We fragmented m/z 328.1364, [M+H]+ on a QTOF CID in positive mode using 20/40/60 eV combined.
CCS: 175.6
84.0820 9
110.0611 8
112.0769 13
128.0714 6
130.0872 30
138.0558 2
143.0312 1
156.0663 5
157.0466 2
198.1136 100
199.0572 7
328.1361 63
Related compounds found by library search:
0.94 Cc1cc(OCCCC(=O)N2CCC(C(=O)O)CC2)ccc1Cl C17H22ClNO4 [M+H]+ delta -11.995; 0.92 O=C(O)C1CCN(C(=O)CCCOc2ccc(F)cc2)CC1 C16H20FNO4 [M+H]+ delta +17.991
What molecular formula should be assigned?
C16H19F2NO4
Fragment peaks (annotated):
130.0872 C6H12NO2+; 112.0769 C6H10NO+; 84.0820 C5H10N+
Structure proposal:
O=C(O)C1CCN(C(=O)CCCOc2ccc(F)cc2F)CC1
Title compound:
1-[4-(2,4-difluorophenoxy)butanoyl]piperidine-4-carboxylic acid
